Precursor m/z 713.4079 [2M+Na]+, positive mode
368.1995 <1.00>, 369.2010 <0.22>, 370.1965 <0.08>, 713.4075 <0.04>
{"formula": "C16H31N3O3S", "precursor_ion": "C32H62N6NaO6S2+", "instrument": "Bruker timsTOF Pro 2", "collision_energy": "20 eV", "ccs": "268.2"}
